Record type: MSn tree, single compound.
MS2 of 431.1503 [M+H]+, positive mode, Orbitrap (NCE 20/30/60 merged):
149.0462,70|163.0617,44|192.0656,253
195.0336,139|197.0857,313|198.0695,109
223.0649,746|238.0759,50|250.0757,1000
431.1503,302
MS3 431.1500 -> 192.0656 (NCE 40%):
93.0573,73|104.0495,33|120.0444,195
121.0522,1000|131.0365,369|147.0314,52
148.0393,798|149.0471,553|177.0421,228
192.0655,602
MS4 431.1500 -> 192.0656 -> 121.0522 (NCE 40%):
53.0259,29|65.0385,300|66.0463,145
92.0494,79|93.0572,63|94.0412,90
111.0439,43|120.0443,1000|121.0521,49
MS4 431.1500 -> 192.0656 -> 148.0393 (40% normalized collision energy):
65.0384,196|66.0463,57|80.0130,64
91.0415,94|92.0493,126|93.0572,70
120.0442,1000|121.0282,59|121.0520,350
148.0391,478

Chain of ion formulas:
C19H23N6O4S+ -(C9H13N5OS)-> C10H10NO3+ -(C3H3O2)-> C7H7NO+
C19H23N6O4S+ -(C9H13N5OS)-> C10H10NO3+ -(C2H4O)-> C8H6NO2+
Q: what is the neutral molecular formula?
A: C19H22N6O4S
Q: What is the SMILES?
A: COc1ccc(NC(=O)Cn2nc3nc(N4CCSCC4)ccn3c2=O)cc1OC
Q: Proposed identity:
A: N-(3,4-DIMETHOXYPHENYL)-2-[3-OXO-7-(THIOMORPHOLIN-4-YL)-2H,3H-[1,2,4]TRIAZOLO[4,3-A]PYRIMIDIN-2-YL]ACETAMIDE
